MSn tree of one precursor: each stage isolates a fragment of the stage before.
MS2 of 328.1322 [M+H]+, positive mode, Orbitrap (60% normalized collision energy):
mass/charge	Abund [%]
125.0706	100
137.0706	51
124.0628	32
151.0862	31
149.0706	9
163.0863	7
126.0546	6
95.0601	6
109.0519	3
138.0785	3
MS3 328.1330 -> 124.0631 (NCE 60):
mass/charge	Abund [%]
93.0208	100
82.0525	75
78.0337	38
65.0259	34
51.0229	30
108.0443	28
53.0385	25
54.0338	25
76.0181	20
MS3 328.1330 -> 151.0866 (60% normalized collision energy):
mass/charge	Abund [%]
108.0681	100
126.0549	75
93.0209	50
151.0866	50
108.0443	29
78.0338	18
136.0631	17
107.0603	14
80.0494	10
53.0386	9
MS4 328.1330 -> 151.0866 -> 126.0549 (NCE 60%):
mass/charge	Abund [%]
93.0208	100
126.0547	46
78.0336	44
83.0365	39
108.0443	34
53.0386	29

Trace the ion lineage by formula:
C14H22N3O4S+ -(C8H14NO3S)-> C6H8N2O+
C14H22N3O4S+ -(C6H11NO3S)-> C8H11N2O+
{"formula": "C14H21N3O4S", "smiles": "COc1ccnc(N2CCN(S(=O)(=O)C3CCOC3)CC2)c1"}
